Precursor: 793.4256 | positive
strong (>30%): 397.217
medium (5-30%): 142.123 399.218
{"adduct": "[2M+H]+", "formula": "C20H32N2O4S", "groups": "amide; sulfone; tertiary amine; benzene ring; morpholine", "smiles": "CCCCN1CCOCC1C(=O)Nc1cccc(CS(=O)(=O)C(C)(C)C)c1", "instrument": "Bruker timsTOF Pro 2", "collision_energy": "40 eV", "ccs": "273.3"}
